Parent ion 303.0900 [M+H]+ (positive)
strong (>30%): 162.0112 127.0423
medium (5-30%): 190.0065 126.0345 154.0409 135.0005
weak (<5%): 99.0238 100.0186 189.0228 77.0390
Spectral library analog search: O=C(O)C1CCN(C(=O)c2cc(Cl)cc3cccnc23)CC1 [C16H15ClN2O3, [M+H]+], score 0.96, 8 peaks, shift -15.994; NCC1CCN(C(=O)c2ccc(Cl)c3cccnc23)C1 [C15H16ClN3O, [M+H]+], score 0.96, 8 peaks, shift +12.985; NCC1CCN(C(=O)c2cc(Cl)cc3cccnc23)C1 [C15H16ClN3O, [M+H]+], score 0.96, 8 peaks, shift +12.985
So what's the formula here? C16H15ClN2O2
Write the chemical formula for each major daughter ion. 190.0065 C10H5ClNO+, 162.0112 C9H5ClN+, 127.0423 C9H5N+, 126.0345 C9H4N+
Which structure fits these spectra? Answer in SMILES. O=C(c1cc(Cl)cc2cccnc12)N1CC2C(CO)C2C1
MS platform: Bruker timsTOF Pro 2
CE: 60 eV
Collision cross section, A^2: 169.3
